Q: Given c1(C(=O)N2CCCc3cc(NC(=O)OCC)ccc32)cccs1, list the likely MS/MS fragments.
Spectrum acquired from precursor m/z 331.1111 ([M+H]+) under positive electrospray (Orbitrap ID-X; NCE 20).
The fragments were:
* (331.1106, 100) [C17H19N2O3S+]
* (110.9897, 23) [C5H3OS+]
* (303.0798, 17) [C15H15N2O3S+]
* (219.1128, 9) [C12H15N2O2+]
* (285.0691, 5) [C15H13N2O2S+]
* (175.0865, 3) [C10H11N2O+]
